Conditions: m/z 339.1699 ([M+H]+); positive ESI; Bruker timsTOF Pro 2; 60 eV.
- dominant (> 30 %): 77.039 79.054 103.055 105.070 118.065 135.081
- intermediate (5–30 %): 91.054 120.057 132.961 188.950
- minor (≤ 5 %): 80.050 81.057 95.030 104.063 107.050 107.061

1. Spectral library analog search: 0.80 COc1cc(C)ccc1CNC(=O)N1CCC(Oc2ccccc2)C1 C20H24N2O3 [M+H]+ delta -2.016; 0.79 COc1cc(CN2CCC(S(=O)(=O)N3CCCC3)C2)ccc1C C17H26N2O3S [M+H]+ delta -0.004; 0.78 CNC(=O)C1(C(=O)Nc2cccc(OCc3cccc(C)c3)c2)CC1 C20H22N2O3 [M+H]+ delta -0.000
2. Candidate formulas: C10H20F2N8O3 (-0.1 ppm), C20H22N2O3 (-1.2 ppm), C13H22N8OS (-3.3 ppm), C15H25F3N2OS (-4.0 ppm), C11H27N6O2PS (-8.2 ppm); 45 CHNOPSFCl formulas within 10 ppm
3. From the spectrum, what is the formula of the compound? C20H22N2O3
4. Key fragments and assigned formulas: 135.081 C9H11O+; 120.057 C8H8O+; 118.065 C8H8N+; 105.070 C8H9+; 103.055 C8H7+; 91.054 C7H7+; 79.054 C6H7+; 77.039 C6H5+
5. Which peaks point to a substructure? 91.054 = benzyl/tropylium, 77.039 = phenyl
6. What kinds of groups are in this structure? amide, methoxy, benzene ring
7. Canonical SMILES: COc1ccccc1C(C)NC(=O)C1Cc2ccccc2N1C(C)=O
8. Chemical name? (2S)-1-acetyl-N-[1-(2-methoxyphenyl)ethyl]-2,3-dihydro-1H-indole-2-carboxamide
